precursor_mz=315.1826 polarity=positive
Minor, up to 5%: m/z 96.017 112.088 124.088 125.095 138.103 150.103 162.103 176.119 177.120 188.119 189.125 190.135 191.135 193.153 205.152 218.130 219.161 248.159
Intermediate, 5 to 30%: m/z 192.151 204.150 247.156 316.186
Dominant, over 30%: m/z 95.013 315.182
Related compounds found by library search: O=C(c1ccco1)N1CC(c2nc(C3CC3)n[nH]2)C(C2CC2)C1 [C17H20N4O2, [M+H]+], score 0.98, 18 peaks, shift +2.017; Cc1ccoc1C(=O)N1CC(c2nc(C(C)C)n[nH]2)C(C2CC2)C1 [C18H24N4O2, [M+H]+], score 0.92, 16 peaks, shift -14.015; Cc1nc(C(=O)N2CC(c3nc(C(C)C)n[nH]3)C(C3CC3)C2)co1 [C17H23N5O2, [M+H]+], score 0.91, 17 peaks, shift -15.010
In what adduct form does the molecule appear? [M+H]+
Formula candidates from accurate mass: C17H22N4O2 (+3.3 ppm), C11H24F2N4O4 (-3.9 ppm), C16H26O6 (+7.6 ppm); 27 CHNOPSFCl formulas within 10 ppm
MolecularFormula: C17H22N4O2
Which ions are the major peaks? 247.156 C13H19N4O+, 204.150 C12H18N3+, 192.151 C11H18N3+, 176.119 C10H14N3+, 150.103 C8H12N3+, 95.013 C5H3O2+
SMILES: CC(C)c1n[nH]c(C2CN(C(=O)c3ccco3)CC2C2CC2)n1
What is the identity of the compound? 5-[(3R,4R)-4-cyclopropyl-1-(furan-2-carbonyl)pyrrolidin-3-yl]-3-(propan-2-yl)-1H-1,2,4-triazole
Which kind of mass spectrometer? Bruker timsTOF Pro 2
Energy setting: 20/40/60 eV combined
Collision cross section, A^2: 174.6
